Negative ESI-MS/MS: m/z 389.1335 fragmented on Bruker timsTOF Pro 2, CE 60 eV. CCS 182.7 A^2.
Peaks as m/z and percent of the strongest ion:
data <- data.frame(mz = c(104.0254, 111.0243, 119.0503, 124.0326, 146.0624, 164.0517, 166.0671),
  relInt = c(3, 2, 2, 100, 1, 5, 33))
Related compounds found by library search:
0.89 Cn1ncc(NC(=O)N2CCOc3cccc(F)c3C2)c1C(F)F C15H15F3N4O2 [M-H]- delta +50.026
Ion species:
[M+HCOO]-
Mass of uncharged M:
344.1348
Suggest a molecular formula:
C16H19F3N2O3
What's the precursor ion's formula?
C17H20F3N2O5-
SMILES:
O=C(NC1CCC(OC(F)F)C1)N1CCOc2cc(F)ccc2C1
Structure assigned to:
N-[3-(difluoromethoxy)cyclopentyl]-8-fluoro-2,3,4,5-tetrahydro-1,4-benzoxazepine-4-carboxamide
